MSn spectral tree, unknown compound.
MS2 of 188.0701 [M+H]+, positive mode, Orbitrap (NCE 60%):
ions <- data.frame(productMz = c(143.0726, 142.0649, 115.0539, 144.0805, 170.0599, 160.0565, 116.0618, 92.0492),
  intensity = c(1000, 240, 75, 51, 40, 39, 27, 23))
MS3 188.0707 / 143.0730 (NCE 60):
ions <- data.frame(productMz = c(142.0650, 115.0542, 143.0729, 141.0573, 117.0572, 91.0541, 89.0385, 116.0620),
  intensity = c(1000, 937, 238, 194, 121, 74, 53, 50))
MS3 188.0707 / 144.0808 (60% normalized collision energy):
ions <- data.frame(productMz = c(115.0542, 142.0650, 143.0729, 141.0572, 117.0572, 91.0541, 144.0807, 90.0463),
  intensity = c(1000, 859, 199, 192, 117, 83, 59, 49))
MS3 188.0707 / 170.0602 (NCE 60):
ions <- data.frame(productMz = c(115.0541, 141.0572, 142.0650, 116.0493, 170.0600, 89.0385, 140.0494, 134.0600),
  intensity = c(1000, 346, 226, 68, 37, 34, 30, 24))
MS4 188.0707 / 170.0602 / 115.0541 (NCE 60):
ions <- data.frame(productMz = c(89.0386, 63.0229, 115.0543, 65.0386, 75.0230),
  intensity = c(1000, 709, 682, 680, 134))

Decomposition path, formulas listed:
C11H10NO2+, minus CHO2 gives C10H9N+
C11H10NO2+, minus CO2 gives C10H10N+
C11H10NO2+, minus H2O gives C11H8NO+, minus C2HNO gives C9H7+
1. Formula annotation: C11H9NO2
2. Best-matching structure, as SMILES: O=C(O)Cc1ccc2cnccc2c1
3. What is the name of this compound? 2-(isoquinolin-6-yl)acetic acid
